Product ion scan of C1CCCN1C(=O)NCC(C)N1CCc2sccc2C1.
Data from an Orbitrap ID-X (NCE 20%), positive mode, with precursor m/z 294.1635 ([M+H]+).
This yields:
72.0808=6 <C4H10N+>
98.0602=3 <C5H8NO+>
113.0711=6 <C5H9N2O+>
155.1180=89 <C8H15N2O+>
184.1447=4 <C9H18N3O+>
223.0904=100 <C11H15N2OS+>
294.1641=57 <C15H24N3OS+>
